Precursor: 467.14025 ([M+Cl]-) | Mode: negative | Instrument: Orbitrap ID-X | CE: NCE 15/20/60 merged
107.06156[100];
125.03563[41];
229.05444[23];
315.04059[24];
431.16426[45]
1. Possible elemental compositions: C23H21FN6O2 (-0.4 ppm), C18H22ClFN10 (+1.6 ppm), C17H27Cl2FN8 (-2.6 ppm); 93 CHNOPSFCl formulas within 5 ppm
2. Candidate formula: C23H21FN6O2
3. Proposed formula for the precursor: C23H21ClFN6O2-
4. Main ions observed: 431.16426 C23H20FN6O2-, 107.06156 C6H7N2-
5. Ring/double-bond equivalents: 16
6. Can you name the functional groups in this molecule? amide, benzene ring, pyridine, piperidine, pyrimidine, aryl fluoride
7. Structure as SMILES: Cc1cccc(NC(=O)C2CCCN(c3ncnc4onc(-c5ccc(F)cc5)c34)C2)n1
